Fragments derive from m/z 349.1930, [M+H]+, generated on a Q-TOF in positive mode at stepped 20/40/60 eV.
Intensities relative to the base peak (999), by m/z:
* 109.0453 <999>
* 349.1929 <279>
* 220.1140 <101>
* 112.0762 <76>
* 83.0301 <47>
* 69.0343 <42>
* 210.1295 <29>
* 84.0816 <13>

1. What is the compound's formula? C19H25FN2O3
2. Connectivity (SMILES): CC1CC(=O)NC(C(=O)N2CCC(OCc3ccc(F)cc3)CC2)C1
3. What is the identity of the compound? (4S,6S)-6-{4-[(4-fluorophenyl)methoxy]piperidine-1-carbonyl}-4-methylpiperidin-2-one
